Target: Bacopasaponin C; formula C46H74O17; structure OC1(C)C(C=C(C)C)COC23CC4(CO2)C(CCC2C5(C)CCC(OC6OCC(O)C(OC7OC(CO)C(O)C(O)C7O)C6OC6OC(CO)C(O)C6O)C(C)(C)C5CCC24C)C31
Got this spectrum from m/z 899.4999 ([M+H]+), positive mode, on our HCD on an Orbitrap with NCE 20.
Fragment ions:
(473.362, 100) (455.352, 34) (437.341, 23) (133.049, 19) (145.049, 12) (115.039, 11) (123.117, 10) (97.028, 9)
